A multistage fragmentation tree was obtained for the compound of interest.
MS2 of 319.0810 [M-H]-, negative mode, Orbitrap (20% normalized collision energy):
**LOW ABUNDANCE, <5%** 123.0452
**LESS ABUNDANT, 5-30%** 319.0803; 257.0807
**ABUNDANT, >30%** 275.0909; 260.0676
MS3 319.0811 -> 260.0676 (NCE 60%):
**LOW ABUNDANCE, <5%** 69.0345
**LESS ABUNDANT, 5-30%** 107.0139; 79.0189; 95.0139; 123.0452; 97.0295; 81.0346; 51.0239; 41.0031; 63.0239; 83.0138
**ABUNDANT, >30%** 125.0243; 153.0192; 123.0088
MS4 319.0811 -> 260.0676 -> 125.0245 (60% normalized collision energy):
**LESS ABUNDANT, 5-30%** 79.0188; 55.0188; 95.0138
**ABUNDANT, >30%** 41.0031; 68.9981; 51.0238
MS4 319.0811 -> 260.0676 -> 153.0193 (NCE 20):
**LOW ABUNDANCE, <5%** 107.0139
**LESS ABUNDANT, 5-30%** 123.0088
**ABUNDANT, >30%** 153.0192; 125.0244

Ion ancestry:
C16H15O7- -(C2H3O2)-> C14H12O5- -(C8H7O2)-> C6H5O3-
C16H15O7- -(C2H3O2)-> C14H12O5- -(C7H7O)-> C7H5O4-
Q: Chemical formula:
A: C16H16O7
Q: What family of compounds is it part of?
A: Benzene and substituted derivatives / Diphenylethers
Q: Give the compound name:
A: barceloneic acid A
Q: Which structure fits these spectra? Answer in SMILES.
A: COc1cc(O)c(Oc2cc(C)cc(O)c2C(=O)O)c(CO)c1
